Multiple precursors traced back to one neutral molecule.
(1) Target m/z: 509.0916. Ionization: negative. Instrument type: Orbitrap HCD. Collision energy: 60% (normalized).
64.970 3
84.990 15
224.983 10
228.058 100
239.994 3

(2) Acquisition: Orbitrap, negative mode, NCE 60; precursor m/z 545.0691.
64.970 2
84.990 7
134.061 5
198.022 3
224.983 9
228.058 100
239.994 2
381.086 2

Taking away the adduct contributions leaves 510.0989 from 509.0916 as [M-H]-, 510.0997 from 545.0691 as [M+Cl]-.
Q: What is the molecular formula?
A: C24H22ClF3N2O3S
Q: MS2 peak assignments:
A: from the [M-H]- precursor, 228.058 C14H11ClN-; 84.990 CF3O-
Q: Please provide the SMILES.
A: O=S(=O)(NCCCN1c2ccccc2CCc2ccc(Cl)cc21)c1ccc(OC(F)(F)F)cc1
Q: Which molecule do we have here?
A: RTC-5
